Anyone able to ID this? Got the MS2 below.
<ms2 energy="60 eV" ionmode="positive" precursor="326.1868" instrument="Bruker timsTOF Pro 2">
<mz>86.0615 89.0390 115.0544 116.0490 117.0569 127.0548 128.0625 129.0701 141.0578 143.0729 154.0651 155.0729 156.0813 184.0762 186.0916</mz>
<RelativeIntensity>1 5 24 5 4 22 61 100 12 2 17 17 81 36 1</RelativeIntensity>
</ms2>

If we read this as [M+H]+, the neutral should be 326.1868 - 1.0073 = 325.1795 Da.
Elemental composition C19H23N3O2 (+1.5 ppm, RDBE 10), picked from 27 formulas within 10 ppm.
Sub-formulas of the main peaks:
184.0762 C12H10NO+, loss of C7H14N2O
156.0813 C11H10N+, loss of C8H14N2O2
155.0729 C11H9N+, loss of C8H15N2O2
154.0651 C11H8N+, loss of C8H16N2O2
141.0578 C10H7N+, loss of C9H17N2O2
127.0548 C10H7+, loss of C9H17N3O2
Annotated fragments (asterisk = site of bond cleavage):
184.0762 *C(=O)c1c(C)nc2ccccc2c1C
156.0813 *c1c(C)nc2ccccc2c1C
155.0729 *c1c(C)nc2ccccc2c1C
154.0651 *c1c(C)nc2ccccc2c1C
Solution: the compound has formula C19H23N3O2 and SMILES Cc1nc2ccccc2c(C)c1C(=O)N1CC2OCCN(C)C2C1.
